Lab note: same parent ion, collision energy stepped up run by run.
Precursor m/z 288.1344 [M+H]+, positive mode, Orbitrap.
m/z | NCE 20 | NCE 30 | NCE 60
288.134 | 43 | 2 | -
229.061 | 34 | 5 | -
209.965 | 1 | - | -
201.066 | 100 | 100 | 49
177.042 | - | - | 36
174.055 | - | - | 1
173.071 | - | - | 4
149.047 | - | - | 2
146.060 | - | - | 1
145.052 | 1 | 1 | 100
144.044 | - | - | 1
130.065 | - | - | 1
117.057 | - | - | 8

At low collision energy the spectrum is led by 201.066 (C11H9N2O2+); at high energy, 145.052 (C9H7NO+) takes over.
- What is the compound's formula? C15H17N3O3
- 2D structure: c1ccc(-c2cc(C(=O)NCC(=O)NC(C)C)ccn2)o1
